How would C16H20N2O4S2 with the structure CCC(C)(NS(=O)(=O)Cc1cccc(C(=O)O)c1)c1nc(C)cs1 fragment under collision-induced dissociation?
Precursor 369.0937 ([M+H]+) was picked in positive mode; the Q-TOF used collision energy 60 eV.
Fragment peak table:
[70.996 <51>; 72.003 <83>; 73.011 <124>; 77.039 <46> <C6H5+>; 79.054 <36> <C6H7+>; 82.066 <77>; 85.011 <31>; 100.022 <107> <C4H6NS+>; 107.050 <30> <C7H7O+>; 112.022 <676>; 113.030 <471>; 114.018 <32>; 115.026 <34>; 126.038 <163> <C6H8NS+>; 135.045 <130> <C8H7O2+>; 138.038 <189> <C7H8NS+>; 139.046 <989> <C7H9NS+>; 141.042 <66>; 154.069 <999> <C8H12NS+>; 156.066 <47>]
Ion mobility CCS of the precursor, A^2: 177.6
